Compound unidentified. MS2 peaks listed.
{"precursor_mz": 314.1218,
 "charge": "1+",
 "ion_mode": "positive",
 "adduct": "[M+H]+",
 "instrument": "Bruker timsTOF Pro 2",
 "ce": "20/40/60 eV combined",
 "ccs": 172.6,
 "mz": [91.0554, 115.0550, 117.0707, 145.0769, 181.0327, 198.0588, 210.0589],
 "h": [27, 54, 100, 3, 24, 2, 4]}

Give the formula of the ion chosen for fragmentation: C18H20NO2S+. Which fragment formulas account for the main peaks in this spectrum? 210.0589 C10H12NO2S+; 181.0327 C9H9O2S+; 117.0707 C9H9+; 115.0550 C9H7+; 91.0554 C7H7+. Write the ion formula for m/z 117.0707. C9H9+. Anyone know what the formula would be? C18H19NO2S. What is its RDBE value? 10. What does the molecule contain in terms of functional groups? sulfonamide; benzene ring. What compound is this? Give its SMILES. O=S(=O)(NCC1Cc2ccccc21)c1ccc2c(c1)CCC2.
